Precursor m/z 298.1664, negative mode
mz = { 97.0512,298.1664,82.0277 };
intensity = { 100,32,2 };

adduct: [M-H]-
neutral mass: 299.1746
formula: C16H21N5O
fragments: 97.0512 C3H5N4-
smiles: Cn1ncnc1NC(=O)NC(c1ccccc1)C1CCCC1
instrument: Bruker timsTOF Pro 2
collision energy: 20 eV
ccs: 199.2
